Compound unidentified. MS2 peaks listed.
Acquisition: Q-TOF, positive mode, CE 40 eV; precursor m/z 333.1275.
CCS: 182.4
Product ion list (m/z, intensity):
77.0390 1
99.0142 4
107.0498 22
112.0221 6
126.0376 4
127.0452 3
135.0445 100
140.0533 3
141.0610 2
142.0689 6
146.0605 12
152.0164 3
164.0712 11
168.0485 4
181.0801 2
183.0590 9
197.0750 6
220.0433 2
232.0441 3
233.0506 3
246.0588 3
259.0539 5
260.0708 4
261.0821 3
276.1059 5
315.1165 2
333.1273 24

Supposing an [M+H]+ ion, M works out to 333.1275 - 1.0073 = 332.1202 Da.
74 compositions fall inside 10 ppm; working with C17H20N2O3S (+2.3 ppm; RDBE 9).
Reading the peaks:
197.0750 C9H13N2OS+, loss of C8H8O2
183.0590 C8H11N2OS+, loss of C9H10O2
164.0712 C9H10NO2+, loss of C8H11NOS
146.0605 C9H8NO+, loss of C8H13NO2S
142.0689 C7H12NS+, loss of C10H9NO3
135.0445 C8H7O2+, loss of C9H14N2OS
107.0498 C7H7O+, loss of C10H14N2O2S
Identified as CN(Cc1ccc(C(=O)O)cc1)C(=O)c1scnc1C(C)(C)C (molecular formula C17H20N2O3S).
